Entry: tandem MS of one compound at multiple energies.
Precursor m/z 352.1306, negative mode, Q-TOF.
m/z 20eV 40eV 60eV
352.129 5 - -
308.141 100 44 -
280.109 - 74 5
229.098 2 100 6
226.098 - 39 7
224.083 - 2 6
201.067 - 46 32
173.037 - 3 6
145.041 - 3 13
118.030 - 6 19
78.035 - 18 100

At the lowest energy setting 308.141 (C18H18N3O2-) is the base peak; at the highest, 78.035 (C5H4N-) is.
- Note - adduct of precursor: [M-H]-
- What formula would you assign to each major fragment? 308.141 C18H18N3O2-; 280.109 C16H14N3O2-; 229.098 C13H13N2O2-; 226.098 C13H12N3O-; 201.067 C11H9N2O2-; 145.041 C8H5N2O-; 118.030 C7H4NO-; 78.035 C5H4N-
- Top-ranked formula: C19H19N3O4
- Connectivity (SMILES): c1cnccc1C(=O)Nc1cccc(CNC(=O)C2(C(=O)O)CCC2)c1
